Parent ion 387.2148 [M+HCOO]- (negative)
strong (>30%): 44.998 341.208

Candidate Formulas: C18H26N6O (-0.6 ppm), C13H26F4N6 (+3.2 ppm), C17H30N2O5 (+3.3 ppm), C15H32F2N2O2S (+3.9 ppm); 12 CHNOPSFCl formulas within 5 ppm
Formula: C18H26N6O
Rdbe: 9
Smiles: CCC(CC)C(=O)NCCNc1ccc(Nc2cccc(C)n2)nn1
Instrument: Orbitrap ID-X
Collision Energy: NCE 15%
